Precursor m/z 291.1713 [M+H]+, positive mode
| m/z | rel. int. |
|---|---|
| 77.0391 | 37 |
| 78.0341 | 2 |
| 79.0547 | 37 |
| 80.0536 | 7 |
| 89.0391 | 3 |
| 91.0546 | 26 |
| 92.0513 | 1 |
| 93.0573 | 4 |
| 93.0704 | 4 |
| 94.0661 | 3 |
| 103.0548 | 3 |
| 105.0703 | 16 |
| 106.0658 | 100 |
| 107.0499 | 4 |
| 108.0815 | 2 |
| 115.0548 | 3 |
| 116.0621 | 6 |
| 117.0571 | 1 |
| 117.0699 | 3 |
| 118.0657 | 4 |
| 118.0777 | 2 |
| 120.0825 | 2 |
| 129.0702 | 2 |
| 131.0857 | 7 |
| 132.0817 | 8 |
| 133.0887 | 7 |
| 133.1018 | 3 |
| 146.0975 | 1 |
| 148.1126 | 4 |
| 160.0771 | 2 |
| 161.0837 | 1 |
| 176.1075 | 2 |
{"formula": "C16H22N2O3", "fragments": "132.0817 C9H10N+; 106.0658 C7H8N+; 91.0546 C7H7+; 79.0547 C6H7+; 77.0391 C6H5+", "groups": "amide, benzene ring", "smiles": "CC(C)C(=O)Nc1cccc(CNC(=O)C2CCOC2)c1", "instrument": "Bruker timsTOF Pro 2", "collision_energy": "60 eV", "ccs": "169.2"}
